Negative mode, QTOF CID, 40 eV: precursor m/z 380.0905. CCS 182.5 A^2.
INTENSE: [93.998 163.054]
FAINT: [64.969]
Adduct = [M-H]-
Formula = C14H18F3N3O4S
Fragments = 163.054 C5H11N2O2S-; 93.998 CH4NO2S-
Groups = sulfonamide, urea, benzene ring, pyrrolidine, trifluoromethyl
Smiles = CNS(=O)(=O)C1CCN(C(=O)NCc2ccc(OC(F)(F)F)cc2)C1
